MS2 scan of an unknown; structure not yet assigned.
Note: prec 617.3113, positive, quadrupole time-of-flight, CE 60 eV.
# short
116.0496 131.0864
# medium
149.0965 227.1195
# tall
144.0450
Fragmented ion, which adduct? [2M+H]+. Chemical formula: C19H20N2O2. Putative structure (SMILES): Cc1ccc(C2CCCCN2C(=O)c2ccc(C#N)cc2C)o1.
